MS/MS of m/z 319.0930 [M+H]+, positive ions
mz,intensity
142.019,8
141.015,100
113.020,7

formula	C13H16F2N2O3S
fragments	141.015 C7H3F2O+; 113.020 C6H3F2+
smiles	N1(S(C)(=O)=O)CCCN(C(=O)c2ccc(F)cc2F)CC1
instrument	Bruker timsTOF Pro 2
collision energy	40 eV
ccs	160.2
